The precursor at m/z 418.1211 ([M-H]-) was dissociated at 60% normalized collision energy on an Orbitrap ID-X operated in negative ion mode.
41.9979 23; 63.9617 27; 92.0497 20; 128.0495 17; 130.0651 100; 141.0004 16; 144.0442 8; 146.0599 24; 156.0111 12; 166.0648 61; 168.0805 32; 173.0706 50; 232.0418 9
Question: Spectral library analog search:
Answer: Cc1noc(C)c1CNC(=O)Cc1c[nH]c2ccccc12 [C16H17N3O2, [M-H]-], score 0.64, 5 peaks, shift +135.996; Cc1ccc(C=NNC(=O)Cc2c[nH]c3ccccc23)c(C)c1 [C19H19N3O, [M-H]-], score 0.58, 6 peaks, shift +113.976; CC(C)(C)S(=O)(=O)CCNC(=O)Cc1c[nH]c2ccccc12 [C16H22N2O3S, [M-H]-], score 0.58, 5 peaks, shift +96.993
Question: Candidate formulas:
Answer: C14H27ClFN3O6S (-2.2 ppm), C13H19F2N9O3S (-3.8 ppm), C16H15F2N9O3 (+4.3 ppm), C23H21N3O3S (-4.7 ppm), C14H17F4N9S (+4.8 ppm); 95 CHNOPSFCl formulas within 5 ppm
Question: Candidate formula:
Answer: C23H21N3O3S
Question: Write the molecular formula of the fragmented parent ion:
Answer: C23H20N3O3S-
Question: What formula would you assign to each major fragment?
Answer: 173.0706 C10H9N2O-, 146.0599 C9H8NO-, 130.0651 C9H8N-, 63.9617 O2S-, 41.9979 CNO-
Question: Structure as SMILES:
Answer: O=C(Cc1c[nH]c2ccccc12)NCC(c1cccnc1)S(=O)(=O)c1ccccc1
